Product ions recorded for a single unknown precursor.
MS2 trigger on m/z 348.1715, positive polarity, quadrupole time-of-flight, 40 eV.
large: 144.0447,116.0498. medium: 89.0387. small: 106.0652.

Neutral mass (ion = [M+H]+): 348.1715 - 1.0073 = 347.1642 Da.
Mass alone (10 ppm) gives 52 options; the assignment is C21H21N3O2, error +2.4 ppm, RDBE 13.
My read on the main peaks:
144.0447 C9H6NO+, loss of C12H16N2O
116.0498 C8H6N+, loss of C13H16N2O2
106.0652 C7H8N+, loss of C14H14N2O2
89.0387 C7H5+, loss of C14H17N3O2
Bond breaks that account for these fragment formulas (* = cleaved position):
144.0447 *C(=O)c1cccc(CC#N)c1
116.0498 *c1cccc(CC#N)c1
106.0652 *CN(*)c1ccccc1
89.0387 *Cc1cccc(*)c1
Best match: C(=O)(c1cccc(CC#N)c1)N(CC)C1CCN(c2ccccc2)C1=O [C21H21N3O2]
